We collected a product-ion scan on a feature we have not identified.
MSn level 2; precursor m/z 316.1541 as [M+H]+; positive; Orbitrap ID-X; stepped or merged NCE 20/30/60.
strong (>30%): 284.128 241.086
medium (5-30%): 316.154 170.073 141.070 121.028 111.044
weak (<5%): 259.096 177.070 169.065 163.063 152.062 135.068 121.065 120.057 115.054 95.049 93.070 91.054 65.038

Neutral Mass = 315.1471
Precursor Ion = C18H22NO4+
Formula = C18H21NO4
Groups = amide, methoxy, benzene ring
Smiles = COCCNC(=O)c1cccc(OCCOc2ccccc2)c1
